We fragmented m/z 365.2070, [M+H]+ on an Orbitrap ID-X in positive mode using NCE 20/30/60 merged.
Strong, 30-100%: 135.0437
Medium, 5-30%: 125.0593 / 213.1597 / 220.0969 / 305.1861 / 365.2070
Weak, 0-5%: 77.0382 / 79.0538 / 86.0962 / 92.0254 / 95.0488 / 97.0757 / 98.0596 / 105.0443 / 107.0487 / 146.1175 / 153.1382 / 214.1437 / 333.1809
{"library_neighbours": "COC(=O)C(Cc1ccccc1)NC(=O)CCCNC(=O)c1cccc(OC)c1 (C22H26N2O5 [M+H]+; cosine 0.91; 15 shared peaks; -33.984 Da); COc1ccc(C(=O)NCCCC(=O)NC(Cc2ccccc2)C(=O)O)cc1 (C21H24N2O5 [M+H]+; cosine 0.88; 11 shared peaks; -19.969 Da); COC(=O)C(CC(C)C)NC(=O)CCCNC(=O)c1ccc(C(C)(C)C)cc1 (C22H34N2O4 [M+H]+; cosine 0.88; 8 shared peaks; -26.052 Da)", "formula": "C19H28N2O5", "fragments": "220.0969 C12H14NO3+; 213.1597 C11H21N2O2+; 135.0437 C8H7O2+", "smiles": "COC(=O)C(CC(C)C)NC(=O)CCCNC(=O)c1ccc(OC)cc1"}
